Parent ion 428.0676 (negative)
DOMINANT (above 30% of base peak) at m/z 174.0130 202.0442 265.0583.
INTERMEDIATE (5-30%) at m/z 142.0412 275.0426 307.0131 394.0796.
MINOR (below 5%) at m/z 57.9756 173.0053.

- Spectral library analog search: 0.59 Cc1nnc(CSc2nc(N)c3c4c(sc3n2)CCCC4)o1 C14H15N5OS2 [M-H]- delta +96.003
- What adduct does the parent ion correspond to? [M-H]-
- What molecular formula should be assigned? C19H19N5OS3
- Structure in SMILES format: CSc1nc(NNC(=S)NC(=O)c2ccccc2)c2c3c(sc2n1)CCCC3
- MS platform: Orbitrap ID-X, MSn scans merged into one pseudo-MS2
- Collision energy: merged NCE 20/30/40/60
